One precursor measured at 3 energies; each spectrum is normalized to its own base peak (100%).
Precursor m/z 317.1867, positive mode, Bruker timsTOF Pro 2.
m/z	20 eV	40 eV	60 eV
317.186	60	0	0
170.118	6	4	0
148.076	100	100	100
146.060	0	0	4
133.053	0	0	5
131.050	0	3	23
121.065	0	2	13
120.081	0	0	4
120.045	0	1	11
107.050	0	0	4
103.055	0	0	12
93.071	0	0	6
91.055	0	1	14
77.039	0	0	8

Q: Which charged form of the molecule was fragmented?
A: [M+H]+
Q: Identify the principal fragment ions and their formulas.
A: 148.076 C9H10NO+; 131.050 C9H7O+; 121.065 C8H9O+; 120.045 C7H6NO+; 103.055 C8H7+; 91.055 C7H7+
Q: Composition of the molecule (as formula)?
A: C18H24N2O3
Q: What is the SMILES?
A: O=C(C1NCCOc2ccccc21)N1CCC2(CCOCC2)C1
